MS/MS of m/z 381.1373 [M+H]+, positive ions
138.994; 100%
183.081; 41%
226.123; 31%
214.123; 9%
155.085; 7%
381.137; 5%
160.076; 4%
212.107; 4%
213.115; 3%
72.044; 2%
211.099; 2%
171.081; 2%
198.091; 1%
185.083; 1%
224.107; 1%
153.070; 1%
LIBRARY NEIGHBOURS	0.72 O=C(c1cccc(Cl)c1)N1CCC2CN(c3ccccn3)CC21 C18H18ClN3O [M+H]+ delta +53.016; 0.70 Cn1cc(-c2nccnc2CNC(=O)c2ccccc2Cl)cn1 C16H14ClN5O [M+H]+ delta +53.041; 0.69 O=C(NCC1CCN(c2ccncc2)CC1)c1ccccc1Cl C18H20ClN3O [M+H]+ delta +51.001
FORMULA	C22H21ClN2O2
FRAGMENTS	226.123 C15H16NO+, 183.081 C13H11O+, 138.994 C7H4ClO+
CLASS	Benzoyl derivatives
SMILES	O=C(c1ccc(Cl)cc1)N1CCC(=Cc2ccc(C3=NCCO3)cc2)CC1
INSTRUMENT	Orbitrap ID-X
COLLISION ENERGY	NCE 45%
